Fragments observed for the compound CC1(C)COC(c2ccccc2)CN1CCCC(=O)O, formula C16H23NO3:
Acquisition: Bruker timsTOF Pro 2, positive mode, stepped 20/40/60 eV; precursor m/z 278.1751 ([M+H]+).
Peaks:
BEGIN PEAKS
69.034 (4)
77.039 (4)
87.044 (9)
91.054 (9)
103.055 (13)
104.062 (16)
120.081 (25)
160.112 (5)
170.097 (6)
188.108 (26)
206.118 (39)
278.176 (100)
END PEAKS
CCS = 165.1
